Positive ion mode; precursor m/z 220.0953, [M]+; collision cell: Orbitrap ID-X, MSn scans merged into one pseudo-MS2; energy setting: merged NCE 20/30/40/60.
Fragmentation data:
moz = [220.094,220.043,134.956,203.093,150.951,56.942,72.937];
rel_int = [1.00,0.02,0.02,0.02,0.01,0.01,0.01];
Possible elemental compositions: C10H12N4O2 (-0.8 ppm), C10H20OS2 (+1.3 ppm), C5H13ClN8 (+3.1 ppm)
Molecular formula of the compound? C10H12N4O2
